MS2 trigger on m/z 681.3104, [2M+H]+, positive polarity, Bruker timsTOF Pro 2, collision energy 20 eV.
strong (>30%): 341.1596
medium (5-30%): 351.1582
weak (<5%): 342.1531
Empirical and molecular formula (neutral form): C16H19F3N4O
